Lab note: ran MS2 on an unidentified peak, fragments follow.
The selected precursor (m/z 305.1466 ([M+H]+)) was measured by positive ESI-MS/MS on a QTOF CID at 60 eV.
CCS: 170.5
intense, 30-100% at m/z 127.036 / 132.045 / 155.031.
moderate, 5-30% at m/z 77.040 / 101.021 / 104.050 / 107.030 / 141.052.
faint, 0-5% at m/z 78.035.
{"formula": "C17H18F2N2O", "smiles": "c1(NC(=O)c2cc(F)c(C)cc2F)ccccc1CNCC"}
